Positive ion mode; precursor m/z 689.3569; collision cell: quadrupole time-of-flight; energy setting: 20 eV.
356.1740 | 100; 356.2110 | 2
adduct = [2M+Na]+
formula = C21H23N3O
fragments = 356.1740 C21H23N3NaO+
